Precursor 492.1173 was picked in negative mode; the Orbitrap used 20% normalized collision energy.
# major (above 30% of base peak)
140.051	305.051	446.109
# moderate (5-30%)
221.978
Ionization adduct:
[M+HCOO]-
Formulas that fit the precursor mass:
C15H23F2NO12 (+0.6 ppm), C11H26Cl2F3N7O2S (-1.5 ppm), C22H23ClFN3O2S (+1.7 ppm), C14H24ClF6N3O2S (+2.0 ppm); 135 CHNOPSFCl formulas within 5 ppm
Provide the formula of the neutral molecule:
C22H23ClFN3O2S
Peak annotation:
140.051 C7H7FNO-
SMILES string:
CC(C)(C)c1nc(-c2cccc(Cl)c2)c(CNC(=O)Nc2ccc(CO)c(F)c2)s1
